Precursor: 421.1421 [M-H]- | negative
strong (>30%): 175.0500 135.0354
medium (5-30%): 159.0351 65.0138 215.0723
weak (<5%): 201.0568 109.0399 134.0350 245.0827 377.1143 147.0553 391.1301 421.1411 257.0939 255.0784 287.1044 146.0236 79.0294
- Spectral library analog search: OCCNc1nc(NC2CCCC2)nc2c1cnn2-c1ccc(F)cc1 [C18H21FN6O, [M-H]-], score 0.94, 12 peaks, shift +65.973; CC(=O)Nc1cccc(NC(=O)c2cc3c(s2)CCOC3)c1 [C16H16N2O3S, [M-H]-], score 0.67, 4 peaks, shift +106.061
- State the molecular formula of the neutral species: C21H19FN6O3
- Major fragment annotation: 391.1301 C20H16FN6O2-; 377.1143 C19H14FN6O2-
- Can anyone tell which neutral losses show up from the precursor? CH2O (formaldehyde) to 391.1301
- Write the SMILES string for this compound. OCCNc1nc(NCc2ccc3c(c2)OCO3)nc2c1cnn2-c1ccc(F)cc1
- Instrument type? Orbitrap ID-X
- Energy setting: NCE 45
